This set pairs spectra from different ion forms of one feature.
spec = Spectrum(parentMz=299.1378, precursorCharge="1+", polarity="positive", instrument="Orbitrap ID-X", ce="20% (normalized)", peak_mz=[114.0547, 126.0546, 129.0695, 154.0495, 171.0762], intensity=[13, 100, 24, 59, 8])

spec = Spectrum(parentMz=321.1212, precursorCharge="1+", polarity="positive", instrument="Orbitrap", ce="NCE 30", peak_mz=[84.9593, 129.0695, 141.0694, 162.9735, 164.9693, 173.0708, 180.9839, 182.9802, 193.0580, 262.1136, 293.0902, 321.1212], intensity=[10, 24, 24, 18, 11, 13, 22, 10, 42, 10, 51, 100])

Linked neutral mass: 298.1305 from 299.1378 as [M+H]+, 298.1320 from 321.1212 as [M+Na]+
Question: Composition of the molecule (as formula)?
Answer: C17H18N2O3
Question: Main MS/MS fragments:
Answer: from the [M+H]+ precursor, 171.0762 C7H11N2O3+; 154.0495 C7H8NO3+; 129.0695 C10H9+; 126.0546 C6H8NO2+; 114.0547 C5H8NO2+
Question: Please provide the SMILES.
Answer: Cc1cc(COCC(=O)N2C3CCC2c2ccccc23)no1
Question: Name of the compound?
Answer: 1-{11-azatricyclo[6.2.1.0,2,7]undeca-2,4,6-trien-11-yl}-2-[(5-methyl-1,2-oxazol-3-yl)methoxy]ethan-1-one
